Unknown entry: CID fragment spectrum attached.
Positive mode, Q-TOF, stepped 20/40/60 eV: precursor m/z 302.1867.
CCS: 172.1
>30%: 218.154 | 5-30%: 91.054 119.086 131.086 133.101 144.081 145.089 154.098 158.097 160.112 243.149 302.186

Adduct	[M+H]+
Formula	C17H23N3O2
Groups	tertiary amine; benzene ring; morpholine
Name	2-(2,5-dimethylphenyl)-5-methyl-4-[(5-methyl-1,3,4-oxadiazol-2-yl)methyl]morpholine
Smiles	Cc1ccc(C)c(C2CN(Cc3nnc(C)o3)C(C)CO2)c1
